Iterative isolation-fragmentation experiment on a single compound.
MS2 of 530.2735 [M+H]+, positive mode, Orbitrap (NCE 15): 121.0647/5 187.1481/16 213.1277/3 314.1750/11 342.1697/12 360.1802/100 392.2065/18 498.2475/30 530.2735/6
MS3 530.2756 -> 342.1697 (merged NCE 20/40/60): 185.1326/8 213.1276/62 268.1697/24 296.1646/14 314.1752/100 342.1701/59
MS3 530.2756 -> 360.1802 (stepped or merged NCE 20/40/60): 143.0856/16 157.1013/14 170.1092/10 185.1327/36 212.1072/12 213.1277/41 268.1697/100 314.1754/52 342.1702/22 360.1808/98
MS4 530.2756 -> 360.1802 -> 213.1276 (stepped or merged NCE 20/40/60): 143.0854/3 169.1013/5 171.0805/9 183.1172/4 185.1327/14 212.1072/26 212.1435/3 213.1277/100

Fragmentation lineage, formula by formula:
C29H40NO8+ -(C9H16O4)-> C20H24NO4+
C29H40NO8+ -(C9H14O3)-> C20H26NO5+ -(C5H9NO4)-> C15H17O+
Give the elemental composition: C29H39NO8. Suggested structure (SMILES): COC1C2=C(C(=O)N(C(CCC(=O)O)C(=O)O)C2)C2(C)CCCC(C)(C)C2C1OC(=O)C=CC=CC=CC.
